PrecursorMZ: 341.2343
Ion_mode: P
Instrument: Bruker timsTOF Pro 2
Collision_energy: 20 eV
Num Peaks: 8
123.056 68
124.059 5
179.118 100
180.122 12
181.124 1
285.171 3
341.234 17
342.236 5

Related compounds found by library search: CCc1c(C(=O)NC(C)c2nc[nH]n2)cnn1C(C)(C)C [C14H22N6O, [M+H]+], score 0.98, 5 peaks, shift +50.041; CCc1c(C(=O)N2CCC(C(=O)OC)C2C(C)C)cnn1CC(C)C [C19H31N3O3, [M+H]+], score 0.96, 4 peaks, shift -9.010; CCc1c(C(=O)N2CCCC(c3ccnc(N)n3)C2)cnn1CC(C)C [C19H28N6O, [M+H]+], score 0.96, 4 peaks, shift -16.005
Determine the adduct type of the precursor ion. [M+H]+
Anyone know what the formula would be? C20H28N4O
What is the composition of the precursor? C20H29N4O+
Elucidated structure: CCc1c(C(=O)N2CCC(Nc3ccccc3)C2)cnn1C(C)(C)C
